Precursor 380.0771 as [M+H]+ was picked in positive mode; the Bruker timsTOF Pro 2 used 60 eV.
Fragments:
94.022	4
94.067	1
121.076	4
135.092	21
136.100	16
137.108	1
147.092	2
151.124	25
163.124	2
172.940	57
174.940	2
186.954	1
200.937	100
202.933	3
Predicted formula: C17H19BrFN3O. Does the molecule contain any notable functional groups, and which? amide; benzene ring; imidazole; aryl fluoride; aryl bromide. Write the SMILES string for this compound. CC(C)c1nc2c(n1C)CCN(C(=O)c1ccc(Br)c(F)c1)C2.
